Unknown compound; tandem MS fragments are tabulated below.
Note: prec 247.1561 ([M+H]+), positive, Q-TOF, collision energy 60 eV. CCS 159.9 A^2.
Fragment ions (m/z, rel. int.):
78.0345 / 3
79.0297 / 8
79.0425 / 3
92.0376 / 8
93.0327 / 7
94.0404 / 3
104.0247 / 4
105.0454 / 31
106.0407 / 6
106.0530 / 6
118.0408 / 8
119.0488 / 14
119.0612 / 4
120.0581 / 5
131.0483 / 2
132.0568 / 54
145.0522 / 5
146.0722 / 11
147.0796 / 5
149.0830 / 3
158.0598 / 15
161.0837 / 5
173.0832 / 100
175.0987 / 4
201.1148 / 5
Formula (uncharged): C13H18N4O
Top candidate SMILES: CCc1nc(C#N)cc(N2CCCC2C(C)O)n1
